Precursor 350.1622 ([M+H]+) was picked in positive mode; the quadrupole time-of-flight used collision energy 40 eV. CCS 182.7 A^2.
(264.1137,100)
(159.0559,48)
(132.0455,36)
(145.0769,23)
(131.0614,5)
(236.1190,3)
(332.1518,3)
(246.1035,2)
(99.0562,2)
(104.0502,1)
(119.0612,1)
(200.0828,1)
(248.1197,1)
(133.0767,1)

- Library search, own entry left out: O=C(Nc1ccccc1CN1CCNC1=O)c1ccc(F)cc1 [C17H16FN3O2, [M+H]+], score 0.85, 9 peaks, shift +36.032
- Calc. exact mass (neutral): 349.1539
- Top-ranked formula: C19H19N5O2
- Write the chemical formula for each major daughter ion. 332.1518 C19H18N5O+; 264.1137 C16H14N3O+; 236.1190 C15H14N3+; 159.0559 C9H7N2O+; 145.0769 C9H9N2+; 132.0455 C8H6NO+; 131.0614 C8H7N2+
- Which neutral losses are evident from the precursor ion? H2O (water) to 332.1518
- Compute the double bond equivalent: 13
- Elucidated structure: c1cc(C)cc2nc(C(=O)Nc3ccccc3CN3CCNC3=O)cn12
